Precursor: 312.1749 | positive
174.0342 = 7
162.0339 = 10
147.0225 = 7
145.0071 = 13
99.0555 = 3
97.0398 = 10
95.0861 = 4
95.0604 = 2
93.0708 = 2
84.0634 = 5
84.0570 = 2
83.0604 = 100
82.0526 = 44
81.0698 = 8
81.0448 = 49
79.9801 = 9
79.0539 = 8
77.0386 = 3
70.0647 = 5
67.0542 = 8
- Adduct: [M+H]+
- Monoisotopic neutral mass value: 311.1667
- Candidate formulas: C15H25N3O2S (+2.8 ppm), C12H24ClF2N5 (-3.9 ppm), C17H23F2NO2 (-6.6 ppm); 24 CHNOPSFCl formulas within 10 ppm
- Empirical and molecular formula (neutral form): C15H25N3O2S
- Identify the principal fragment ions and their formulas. 145.0071 C4H5N2O2S+; 83.0604 C4H7N2+; 82.0526 C4H6N2+; 81.0448 C4H5N2+; 79.9801 H2NO2S+
- Are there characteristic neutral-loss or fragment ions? 70.0647 = pyrrolinium (proline/pyrrolidine immonium)
- Which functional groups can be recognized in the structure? sulfonamide, pyrrolidine, pyrazole
- SMILES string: Cn1nccc1S(=O)(=O)N1CCCC1CC1CCCCC1
- MS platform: Bruker timsTOF Pro 2
- CE: 60 eV
- CCS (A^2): 177.2
